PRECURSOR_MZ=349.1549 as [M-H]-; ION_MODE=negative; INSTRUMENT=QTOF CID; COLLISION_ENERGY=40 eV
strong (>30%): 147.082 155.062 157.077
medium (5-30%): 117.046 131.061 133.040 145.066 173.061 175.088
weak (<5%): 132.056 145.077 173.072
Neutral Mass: 350.1630
Candidate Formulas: C16H23ClN6O (0.0 ppm), C19H24F2N2S (-1.9 ppm), C13H23F5N2O3 (-2.0 ppm), C21H22N2O3 (-2.5 ppm), C14H27FN4OS2 (+3.3 ppm); 54 CHNOPSFCl formulas within 10 ppm
Formula: C21H22N2O3
Precursor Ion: C21H21N2O3-
Fragments: 157.077 C10H9N2-, 155.062 C10H7N2-, 147.082 C10H11O-
Smiles: O=C(CC1CCOc2ccccc21)Nc1ccccc1N1CCCC1=O
Name: 2-(3,4-dihydro-2H-1-benzopyran-4-yl)-N-[2-(2-oxopyrrolidin-1-yl)phenyl]acetamide
